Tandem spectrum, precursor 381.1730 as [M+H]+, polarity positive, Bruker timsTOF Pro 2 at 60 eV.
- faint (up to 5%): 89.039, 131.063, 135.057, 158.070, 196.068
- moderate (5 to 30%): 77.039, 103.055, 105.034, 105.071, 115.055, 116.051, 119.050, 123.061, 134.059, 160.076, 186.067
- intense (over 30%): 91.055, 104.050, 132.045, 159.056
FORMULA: C21H21FN4O2
SMILES: Cc1cc(C2CN(C(=O)c3ccccc3Cn3cncn3)CCO2)ccc1F
